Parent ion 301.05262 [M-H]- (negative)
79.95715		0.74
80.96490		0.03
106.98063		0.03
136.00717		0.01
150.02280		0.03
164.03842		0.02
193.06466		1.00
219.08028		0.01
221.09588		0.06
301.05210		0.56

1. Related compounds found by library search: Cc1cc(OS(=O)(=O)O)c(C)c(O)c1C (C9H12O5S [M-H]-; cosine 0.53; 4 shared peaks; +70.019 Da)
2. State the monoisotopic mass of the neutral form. 302.0606
3. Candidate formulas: C8H18N2O6S2 (-2.4 ppm), C9H9ClF2N8 (-2.6 ppm), C14H13F3O2S (+3.5 ppm), C12H10N6O2S (+4.3 ppm), C10H13F3O7 (-4.8 ppm); 34 CHNOPSFCl formulas within 5 ppm
4. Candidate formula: C8H18N2O6S2
5. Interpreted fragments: 221.09588 C8H17N2O3S-; 193.06466 C6H13N2O3S-; 106.98063 C2H3O3S-; 79.95715 O3S-
6. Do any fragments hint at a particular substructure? 79.95715 = SO3 radical anion
7. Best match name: PIPES
8. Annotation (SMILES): N1(CCS(=O)(=O)O)CCN(CCS(=O)(=O)O)CC1
9. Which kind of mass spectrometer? Orbitrap ID-X, MSn scans merged into one pseudo-MS2
10. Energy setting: NCE 20/40/45/60 merged
